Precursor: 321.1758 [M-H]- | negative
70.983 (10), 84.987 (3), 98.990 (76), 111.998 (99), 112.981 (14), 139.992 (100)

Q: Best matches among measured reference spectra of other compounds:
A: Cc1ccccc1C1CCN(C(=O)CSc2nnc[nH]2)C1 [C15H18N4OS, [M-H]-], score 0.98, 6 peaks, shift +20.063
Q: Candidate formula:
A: C16H26N4OS
Q: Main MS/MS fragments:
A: 139.992 C4H2N3OS-, 111.998 C3H2N3S-, 84.987 C2HN2S-
Q: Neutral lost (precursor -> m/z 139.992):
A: C12H23N
Q: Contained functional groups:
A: amide; thioether
Q: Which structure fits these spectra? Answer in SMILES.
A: O=C(CSc1nnc[nH]1)N(C1CCCCC1)C1CCCCC1
Q: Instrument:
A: Bruker timsTOF Pro 2
Q: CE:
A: 40 eV
Q: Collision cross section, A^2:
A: 178.5
